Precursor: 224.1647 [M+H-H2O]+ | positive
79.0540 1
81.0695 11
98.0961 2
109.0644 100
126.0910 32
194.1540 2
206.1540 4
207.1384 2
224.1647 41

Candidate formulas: C13H23NO3 (+0.8 ppm)
From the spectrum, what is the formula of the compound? C13H23NO3
Note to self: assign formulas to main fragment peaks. 126.0910 C7H12NO+, 109.0644 C7H9O+, 81.0695 C6H9+
Identify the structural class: Fatty Acyls / Fatty amides
Best-matching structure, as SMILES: CC=CC=C(C)C(=O)NC(CO)C(C)(O)CC
Instrument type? Orbitrap ID-X
Energy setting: NCE 20%
